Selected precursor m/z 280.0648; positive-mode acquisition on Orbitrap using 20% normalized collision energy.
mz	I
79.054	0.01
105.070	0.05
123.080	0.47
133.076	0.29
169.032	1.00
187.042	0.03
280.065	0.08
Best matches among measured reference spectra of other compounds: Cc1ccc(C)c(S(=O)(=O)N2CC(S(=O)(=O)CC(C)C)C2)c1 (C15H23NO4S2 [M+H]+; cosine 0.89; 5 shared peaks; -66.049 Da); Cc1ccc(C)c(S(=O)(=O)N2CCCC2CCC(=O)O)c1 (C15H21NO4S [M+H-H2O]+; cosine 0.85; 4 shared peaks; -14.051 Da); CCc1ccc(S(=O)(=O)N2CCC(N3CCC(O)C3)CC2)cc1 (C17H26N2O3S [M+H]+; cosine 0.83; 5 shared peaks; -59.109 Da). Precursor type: [M+H]+. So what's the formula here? C13H13NO4S. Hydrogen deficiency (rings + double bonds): 8. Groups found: amide; sulfonamide; benzene ring; furan. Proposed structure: c1(C)ccc(S(=O)(=O)NC(=O)c2ccco2)cc1C.
